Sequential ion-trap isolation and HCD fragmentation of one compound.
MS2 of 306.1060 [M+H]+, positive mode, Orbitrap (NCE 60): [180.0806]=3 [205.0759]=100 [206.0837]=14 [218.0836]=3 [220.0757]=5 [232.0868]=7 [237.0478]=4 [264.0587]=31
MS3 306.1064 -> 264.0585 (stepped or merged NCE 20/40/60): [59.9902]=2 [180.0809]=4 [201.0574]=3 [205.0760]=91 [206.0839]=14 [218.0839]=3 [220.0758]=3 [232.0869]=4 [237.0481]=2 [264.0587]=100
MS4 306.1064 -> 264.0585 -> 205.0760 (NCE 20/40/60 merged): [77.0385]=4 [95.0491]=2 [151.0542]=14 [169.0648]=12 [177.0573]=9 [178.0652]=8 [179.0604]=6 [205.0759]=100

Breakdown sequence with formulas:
C18H16N3S+ -(C3H6)-> C15H10N3S+ -(CHNS)-> C14H9N2+
FORMULA	C18H15N3S
SMILES	CCCSc1nnc2c3ccccc3c3ccccc3c2n1
NAME	3-(propylthio)phenanthro[9,10-e][1,2,4]triazine
